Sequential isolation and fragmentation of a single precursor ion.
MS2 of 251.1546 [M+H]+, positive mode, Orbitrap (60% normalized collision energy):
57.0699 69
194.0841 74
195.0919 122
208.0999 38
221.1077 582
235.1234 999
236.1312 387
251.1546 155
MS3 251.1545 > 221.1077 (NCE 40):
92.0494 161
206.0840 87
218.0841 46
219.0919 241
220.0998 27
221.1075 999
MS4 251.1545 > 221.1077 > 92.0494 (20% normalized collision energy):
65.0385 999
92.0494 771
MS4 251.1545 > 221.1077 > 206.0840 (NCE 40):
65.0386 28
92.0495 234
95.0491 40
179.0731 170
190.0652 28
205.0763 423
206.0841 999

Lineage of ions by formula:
C17H19N2+ -(C2H6)-> C15H13N2+ -(CH3)-> C14H10N2+
Formula: C17H18N2
Smiles: CC(C)(C)c1ccc(-c2nc3ccccc3[nH]2)cc1
